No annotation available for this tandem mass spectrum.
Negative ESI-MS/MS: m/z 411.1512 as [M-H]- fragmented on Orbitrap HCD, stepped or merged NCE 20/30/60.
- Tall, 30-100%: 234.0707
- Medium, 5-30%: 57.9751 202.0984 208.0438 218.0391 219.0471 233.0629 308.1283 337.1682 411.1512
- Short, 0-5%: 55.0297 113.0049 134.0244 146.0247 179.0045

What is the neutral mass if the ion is [M-H]-? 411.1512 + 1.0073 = 412.1585 Da.
Formula: C21H24N4O3S, +3.8 ppm, RDBE 12 (one of 76 candidates at 5 ppm).
Here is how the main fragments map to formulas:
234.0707 C11H12N3OS-, loss of C10H11NO2
219.0471 C10H9N3OS-, loss of C11H14NO2
218.0391 C10H8N3OS-, loss of C11H15NO2
202.0984 C11H12N3O-, loss of C10H11NO2S
57.9751 CNS-, loss of C20H23N3O3
Proposed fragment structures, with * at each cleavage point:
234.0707 *Sc1nnc(Cc2ccc(OC)cc2)n1C
202.0984 *c1nnc(Cc2ccc(OC)cc2)n1C
The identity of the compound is CCOc1ccc(NC(=O)CSc2nnc(Cc3ccc(OC)cc3)n2C)cc1, formula C21H24N4O3S.
